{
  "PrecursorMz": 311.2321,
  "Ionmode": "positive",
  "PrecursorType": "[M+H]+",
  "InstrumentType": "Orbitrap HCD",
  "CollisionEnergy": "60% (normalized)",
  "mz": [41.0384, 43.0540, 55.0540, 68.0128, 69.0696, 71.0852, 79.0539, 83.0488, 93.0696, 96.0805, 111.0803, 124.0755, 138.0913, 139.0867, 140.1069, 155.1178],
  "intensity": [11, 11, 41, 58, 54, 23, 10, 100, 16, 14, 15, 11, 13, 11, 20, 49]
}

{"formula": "C17H30N2O3", "smiles": "CCCCCC(O)CCC(=O)NNC1=CC(=O)CC(C)(C)C1"}
